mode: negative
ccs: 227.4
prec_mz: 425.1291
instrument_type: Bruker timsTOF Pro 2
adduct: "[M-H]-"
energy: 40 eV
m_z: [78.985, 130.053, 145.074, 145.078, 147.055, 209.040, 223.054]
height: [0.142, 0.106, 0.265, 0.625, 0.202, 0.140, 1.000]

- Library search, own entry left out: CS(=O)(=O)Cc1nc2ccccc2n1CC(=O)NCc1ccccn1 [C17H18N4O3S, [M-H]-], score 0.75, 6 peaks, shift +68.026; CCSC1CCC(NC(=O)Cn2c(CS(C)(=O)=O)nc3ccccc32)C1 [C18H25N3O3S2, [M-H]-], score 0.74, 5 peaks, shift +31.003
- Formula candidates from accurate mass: C21H22N4O4S (+0.5 ppm), C15H28Cl2N6O2S (-1.8 ppm), C12H23ClN8O7 (-3.4 ppm); 225 CHNOPSFCl formulas within 10 ppm
- From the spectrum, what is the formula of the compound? C21H22N4O4S
- SMILES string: c1ccc2c(c1)nc(CS(C)(=O)=O)n2CC(=O)NC1CC(=O)N(c2ccccc2)C1
